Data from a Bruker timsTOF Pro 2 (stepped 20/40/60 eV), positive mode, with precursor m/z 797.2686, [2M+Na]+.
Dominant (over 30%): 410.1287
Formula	C20H19F2N3O3
Fragments	410.1287 C20H19F2N3NaO3+
